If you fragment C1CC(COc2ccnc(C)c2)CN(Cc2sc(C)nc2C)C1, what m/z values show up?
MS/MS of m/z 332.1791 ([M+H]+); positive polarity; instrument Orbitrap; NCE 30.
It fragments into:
98.0960 (413), 126.0368 (497), 181.0429 (27), 223.1264 (999), 314.1443 (26)
